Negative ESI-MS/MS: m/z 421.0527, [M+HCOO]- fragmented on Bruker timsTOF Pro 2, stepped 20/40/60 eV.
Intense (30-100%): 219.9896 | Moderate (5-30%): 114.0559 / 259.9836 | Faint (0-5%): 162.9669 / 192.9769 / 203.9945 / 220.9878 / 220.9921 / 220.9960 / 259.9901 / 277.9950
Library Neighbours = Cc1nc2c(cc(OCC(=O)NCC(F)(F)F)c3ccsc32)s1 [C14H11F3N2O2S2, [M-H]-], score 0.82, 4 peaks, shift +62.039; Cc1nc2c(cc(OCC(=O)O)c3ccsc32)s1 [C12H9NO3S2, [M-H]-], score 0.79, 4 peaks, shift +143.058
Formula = C17H16N2O4S2
Precursor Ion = C18H17N2O6S2-
Smiles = Cc1nc2c(cc(OCC(=O)OCC(=O)NC3CC3)c3ccsc32)s1
